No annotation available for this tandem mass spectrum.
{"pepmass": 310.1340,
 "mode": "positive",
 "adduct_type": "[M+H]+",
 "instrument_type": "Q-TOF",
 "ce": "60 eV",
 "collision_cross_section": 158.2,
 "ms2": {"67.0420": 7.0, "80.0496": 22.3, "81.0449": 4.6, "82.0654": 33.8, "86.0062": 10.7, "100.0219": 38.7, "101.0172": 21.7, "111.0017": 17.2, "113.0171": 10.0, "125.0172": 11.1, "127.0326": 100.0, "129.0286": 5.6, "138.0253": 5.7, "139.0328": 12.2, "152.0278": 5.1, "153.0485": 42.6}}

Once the [M+H]+ adduct is accounted for, M = 310.1340 - 1.0073 = 309.1267 Da.
Taking C13H19N5O2S from the 34 candidates at 10 ppm (+2.5 ppm error, RDBE 7).
The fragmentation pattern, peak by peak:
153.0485 C7H9N2S+, loss of C6H11N3O2
139.0328 C6H7N2S+, loss of C7H13N3O2
127.0326 C5H7N2S+, loss of C8H13N3O2
111.0017 C4H3N2S+, loss of C9H17N3O2
101.0172 C3H5N2S+, loss of C10H15N3O2
82.0654 C5H8N+, loss of C8H12N4O2S
80.0496 C5H6N+, loss of C8H14N4O2S
Annotation: COCCc1noc(CN2CCN(c3nccs3)CC2)n1, C13H19N5O2S
Similar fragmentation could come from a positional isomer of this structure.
